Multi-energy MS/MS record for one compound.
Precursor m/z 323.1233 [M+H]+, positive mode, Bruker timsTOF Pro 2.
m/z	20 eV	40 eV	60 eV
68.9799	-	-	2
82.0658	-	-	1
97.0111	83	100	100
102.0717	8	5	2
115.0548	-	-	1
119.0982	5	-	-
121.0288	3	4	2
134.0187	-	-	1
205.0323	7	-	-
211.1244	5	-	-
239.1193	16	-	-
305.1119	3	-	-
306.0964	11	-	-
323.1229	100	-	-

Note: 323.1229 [C16H20FN2O2S+] is the top peak at low CE, replaced by 97.0111 [C5H5S+] once the energy is high.
{"fragments": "306.0964 C16H17FNO2S+; 239.1193 C12H16FN2O2+; 97.0111 C5H5S+", "formula": "C16H19FN2O2S", "smiles": "O=C(Cc1ccoc1)NCC1CC(F)CN1Cc1cccs1"}
